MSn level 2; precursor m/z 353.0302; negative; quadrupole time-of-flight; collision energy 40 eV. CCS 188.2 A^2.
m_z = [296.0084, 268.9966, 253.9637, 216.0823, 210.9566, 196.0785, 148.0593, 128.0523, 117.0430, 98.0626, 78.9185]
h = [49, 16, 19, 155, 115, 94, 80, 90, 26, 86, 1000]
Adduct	[M-H]-
Neutral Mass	354.0379
Formula	C15H16BrFN2O2
Fragments	216.0823 C13H11FNO-; 210.9566 C9H5BrF-; 78.9185 Br-
Groups	amide; benzene ring; aryl fluoride; aryl bromide
Smiles	CNC(=O)C1(C(=O)NC2CC2c2ccc(Br)c(F)c2)CC1
